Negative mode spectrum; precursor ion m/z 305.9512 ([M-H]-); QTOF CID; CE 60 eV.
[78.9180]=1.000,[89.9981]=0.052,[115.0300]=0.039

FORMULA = C11H6BrN3O3
PRECURSOR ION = C11H5BrN3O3-
FRAGMENTS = 78.9180 Br-
SMILES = c1(-c2ccc(Br)o2)noc(-c2cncc(O)c2)n1
